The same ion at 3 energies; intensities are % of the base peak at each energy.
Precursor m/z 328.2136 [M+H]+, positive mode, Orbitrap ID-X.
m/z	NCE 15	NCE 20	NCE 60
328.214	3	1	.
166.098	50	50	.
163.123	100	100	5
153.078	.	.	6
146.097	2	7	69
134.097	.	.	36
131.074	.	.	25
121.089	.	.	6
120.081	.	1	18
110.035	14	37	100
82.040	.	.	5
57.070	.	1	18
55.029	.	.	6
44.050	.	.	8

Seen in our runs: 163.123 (C10H15N2+) tops the low-energy scan, 110.035 (C4H4N3O+) tops the high-energy scan.
{"fragments": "166.098 C8H12N3O+; 163.123 C10H15N2+; 146.097 C10H12N+; 134.097 C9H12N+; 131.074 C9H9N+; 120.081 C8H10N+; 110.035 C4H4N3O+; 57.070 C4H9+", "formula": "C18H25N5O", "smiles": "CN1CCN(C(=O)Nc2cnn(C(C)(C)C)c2)Cc2ccccc21"}
